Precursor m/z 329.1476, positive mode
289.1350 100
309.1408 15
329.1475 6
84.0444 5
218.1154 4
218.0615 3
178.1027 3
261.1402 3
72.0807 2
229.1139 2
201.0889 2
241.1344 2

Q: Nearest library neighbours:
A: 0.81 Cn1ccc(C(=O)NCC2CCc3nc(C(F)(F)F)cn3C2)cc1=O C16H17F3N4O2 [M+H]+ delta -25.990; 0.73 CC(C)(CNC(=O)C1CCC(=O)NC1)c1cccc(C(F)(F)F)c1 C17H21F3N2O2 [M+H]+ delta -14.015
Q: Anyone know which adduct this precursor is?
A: [M+H]+
Q: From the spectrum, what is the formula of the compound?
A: C16H19F3N2O2
Q: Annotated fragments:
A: 309.1408 C16H19F2N2O2+; 289.1350 C16H18FN2O2+; 218.1154 C11H15F3N+; 84.0444 C4H6NO+
Q: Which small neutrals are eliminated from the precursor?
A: FH (hydrogen fluoride) to 309.1408
Q: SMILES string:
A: CC(C)(CNC(=O)C1CCC(=O)N1)c1cccc(C(F)(F)F)c1
Q: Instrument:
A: Bruker timsTOF Pro 2
Q: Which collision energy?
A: 20 eV
Q: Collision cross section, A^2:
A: 169.9
